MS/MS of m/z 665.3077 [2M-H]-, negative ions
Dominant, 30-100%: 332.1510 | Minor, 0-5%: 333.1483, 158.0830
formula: C18H23NO5
precursor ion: C36H45N2O10-
fragments: 332.1510 C18H22NO5-
smiles: O=C(O)CN(C(=O)Cc1ccc2c(c1)CCCO2)C1CCOCC1
instrument: Bruker timsTOF Pro 2
collision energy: 20 eV
ccs: 249.5
